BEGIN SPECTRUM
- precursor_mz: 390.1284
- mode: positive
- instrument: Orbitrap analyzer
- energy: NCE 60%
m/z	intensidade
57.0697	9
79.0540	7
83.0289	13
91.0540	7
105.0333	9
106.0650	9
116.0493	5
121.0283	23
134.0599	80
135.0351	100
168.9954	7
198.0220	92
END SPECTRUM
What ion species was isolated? [M+H]+. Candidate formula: C19H20FN3O3S. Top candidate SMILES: CCCCN(C)S(=O)(=O)c1ccccc1-c1nc(-c2ccc(F)cc2)no1. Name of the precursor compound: N-BUTYL-2-[3-(4-FLUOROPHENYL)-1,2,4-OXADIAZOL-5-YL]-N-METHYLBENZENE-1-SULFONAMIDE.
